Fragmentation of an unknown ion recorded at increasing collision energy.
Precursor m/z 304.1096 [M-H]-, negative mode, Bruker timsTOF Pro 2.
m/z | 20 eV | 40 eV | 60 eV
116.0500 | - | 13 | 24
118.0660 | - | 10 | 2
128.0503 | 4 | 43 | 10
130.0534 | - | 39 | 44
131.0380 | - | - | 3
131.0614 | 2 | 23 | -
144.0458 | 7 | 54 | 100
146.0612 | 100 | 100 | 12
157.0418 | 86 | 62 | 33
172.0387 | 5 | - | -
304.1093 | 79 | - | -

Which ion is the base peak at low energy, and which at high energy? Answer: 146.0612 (C9H8NO-) and 144.0458 (C9H6NO-), respectively.
1. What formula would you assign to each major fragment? 157.0418 C9H5N2O-, 146.0612 C9H8NO-, 144.0458 C9H6NO-, 131.0614 C8H7N2-, 130.0534 C8H6N2-, 128.0503 C9H6N-, 116.0500 C8H6N-
2. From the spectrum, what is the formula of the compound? C18H15N3O2
3. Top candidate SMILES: C1(C(=O)Nc2ccc3[nH]ccc3c2)CC(=O)Nc2ccccc21
